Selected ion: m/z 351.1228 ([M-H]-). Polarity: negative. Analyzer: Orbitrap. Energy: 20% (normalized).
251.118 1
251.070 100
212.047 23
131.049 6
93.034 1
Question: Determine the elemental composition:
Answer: C21H20O5
Question: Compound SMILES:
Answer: C#CCOc1ccc(C(=O)c2ccc(OCCCCC(=O)O)cc2)cc1
